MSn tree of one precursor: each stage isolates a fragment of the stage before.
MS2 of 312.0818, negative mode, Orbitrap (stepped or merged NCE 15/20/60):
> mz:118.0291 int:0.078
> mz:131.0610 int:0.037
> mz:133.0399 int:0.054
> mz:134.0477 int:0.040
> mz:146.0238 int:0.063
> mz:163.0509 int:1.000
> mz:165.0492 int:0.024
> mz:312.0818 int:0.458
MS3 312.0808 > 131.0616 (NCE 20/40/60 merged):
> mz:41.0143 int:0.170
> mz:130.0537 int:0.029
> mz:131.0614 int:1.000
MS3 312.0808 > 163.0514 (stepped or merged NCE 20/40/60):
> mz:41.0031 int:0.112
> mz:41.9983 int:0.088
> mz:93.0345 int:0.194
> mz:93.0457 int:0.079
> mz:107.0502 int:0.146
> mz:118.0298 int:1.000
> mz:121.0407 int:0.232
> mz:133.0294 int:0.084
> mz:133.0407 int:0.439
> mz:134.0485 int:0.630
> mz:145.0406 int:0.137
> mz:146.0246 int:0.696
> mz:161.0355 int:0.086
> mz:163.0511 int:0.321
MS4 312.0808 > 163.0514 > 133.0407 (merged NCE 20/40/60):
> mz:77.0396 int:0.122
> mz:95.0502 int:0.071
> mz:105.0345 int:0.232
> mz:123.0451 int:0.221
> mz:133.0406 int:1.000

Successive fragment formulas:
C16H14N3O2S- -(C8H7NO2S)-> C8H7N2-
C16H14N3O2S- -(C8H7NS)-> C8H7N2O2- -(CH2O)-> C7H5N2O-
Selected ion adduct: [M-H]-
So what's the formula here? C16H15N3O2S
Structural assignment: O1COc2cc(C=NNC(=S)Nc3cccc(C)c3)ccc21
